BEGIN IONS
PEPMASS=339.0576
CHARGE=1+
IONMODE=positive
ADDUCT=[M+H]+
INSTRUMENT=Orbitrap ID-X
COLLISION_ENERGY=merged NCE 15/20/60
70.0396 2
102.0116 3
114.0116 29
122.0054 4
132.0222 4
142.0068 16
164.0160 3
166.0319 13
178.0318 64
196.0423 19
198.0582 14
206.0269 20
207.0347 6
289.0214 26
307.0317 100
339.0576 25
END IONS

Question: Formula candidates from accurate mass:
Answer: C18H8F2N2O3 (+0.1 ppm), C13H14N4O3S2 (-1.2 ppm), C12H18O7S2 (+2.7 ppm), C7H20Cl2N6OS2 (-4.1 ppm); 62 CHNOPSFCl formulas within 5 ppm
Question: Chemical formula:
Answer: C13H14N4O3S2
Question: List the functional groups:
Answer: ester; amide; methoxy; thioether; thiophene
Question: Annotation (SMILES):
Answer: S(CC(=O)Nc1sc2c(c1C(=O)OC)CCC2)c1ncn[nH]1
Question: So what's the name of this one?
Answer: methyl 2-{[(1H-1,2,4-triazol-3-ylsulfanyl)acetyl]amino}-5,6-dihydro-4H-cyclopenta[b]thiophene-3-carboxylate
